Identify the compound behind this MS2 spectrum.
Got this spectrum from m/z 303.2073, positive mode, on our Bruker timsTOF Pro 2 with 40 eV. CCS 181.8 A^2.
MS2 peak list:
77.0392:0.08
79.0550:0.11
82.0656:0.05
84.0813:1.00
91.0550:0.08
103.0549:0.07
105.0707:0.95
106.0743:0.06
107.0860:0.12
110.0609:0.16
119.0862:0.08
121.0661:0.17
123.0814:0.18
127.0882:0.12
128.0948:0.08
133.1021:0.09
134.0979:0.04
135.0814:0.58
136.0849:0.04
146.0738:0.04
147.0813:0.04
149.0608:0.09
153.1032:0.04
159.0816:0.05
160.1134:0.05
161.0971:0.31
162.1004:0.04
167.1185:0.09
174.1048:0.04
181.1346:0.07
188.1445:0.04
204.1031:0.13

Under [M+H]+, neutral M equals 303.2073 - 1.0073 = 302.2000 Da.
Within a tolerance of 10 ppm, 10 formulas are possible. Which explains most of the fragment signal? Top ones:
C11H26N8S -0.3 ppm, 57%
C18H26N2O2 +2.0 ppm, 96%
C13H27ClN6 +4.8 ppm, 54%
C11H23FN8O +7.1 ppm, 81%
The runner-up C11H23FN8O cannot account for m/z 204.1031, which C18H26N2O2 explains as C12H14NO2+.
Scoring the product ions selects C18H26N2O2 (mass error +2.0 ppm, RDBE 7).
Sub-formulas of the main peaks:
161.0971 C11H13O+, loss of C7H14N2O
135.0814 C9H11O+, loss of C9H16N2O
123.0814 C8H11O+, loss of C10H16N2O
105.0707 C8H9+, loss of C10H18N2O2
84.0813 C5H10N+, loss of C13H17NO2; tetrahydropyridinium (piperidine type)
Bond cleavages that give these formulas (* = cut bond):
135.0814 *C(*)Oc1cc(C)ccc1C
123.0814 *Oc1cc(C)ccc1C
105.0707 *c1cc(C)ccc1C
84.0813 *C1CCN(*)CC1
The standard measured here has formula C18H26N2O2 and structure Cc1ccc(C)c(OC2CCN(C(=O)NCC3CC3)CC2)c1.
